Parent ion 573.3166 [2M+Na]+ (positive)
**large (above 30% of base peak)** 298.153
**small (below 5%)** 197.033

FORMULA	C15H21N3O2
FRAGMENTS	298.153 C15H21N3NaO2+; 197.033 C9H6N2NaO2+
SMILES	N(Cc1noc2ccccc12)C(=O)N(CCC)CCC
NAME	1-[(1,2-benzoxazol-3-yl)methyl]-3,3-dipropylurea
INSTRUMENT	Bruker timsTOF Pro 2
COLLISION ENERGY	stepped 20/40/60 eV
CCS	242.7
